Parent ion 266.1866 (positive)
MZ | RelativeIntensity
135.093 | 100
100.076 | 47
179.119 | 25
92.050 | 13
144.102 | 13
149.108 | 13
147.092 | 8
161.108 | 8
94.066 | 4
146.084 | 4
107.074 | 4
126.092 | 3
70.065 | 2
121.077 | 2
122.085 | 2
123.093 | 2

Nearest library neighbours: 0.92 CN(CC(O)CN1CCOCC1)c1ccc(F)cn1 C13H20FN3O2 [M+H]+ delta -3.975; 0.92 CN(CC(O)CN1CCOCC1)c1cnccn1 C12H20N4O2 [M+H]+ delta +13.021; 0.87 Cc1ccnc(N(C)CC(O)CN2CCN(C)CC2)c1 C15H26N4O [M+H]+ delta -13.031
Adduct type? [M+H]+
Molecule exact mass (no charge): 265.1790
Possible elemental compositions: C14H23N3O2 (+1.1 ppm), C11H24FN3O3 (-3.2 ppm), C7H20FN9O (+6.9 ppm); 7 CHNOPSFCl formulas within 10 ppm
What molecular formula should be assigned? C14H23N3O2
SMILES: c1ccc(N(C)CC(O)CN2CCOCC2)nc1C
Instrument: Bruker timsTOF Pro 2
Energy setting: 40 eV
CCS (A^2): 163.2
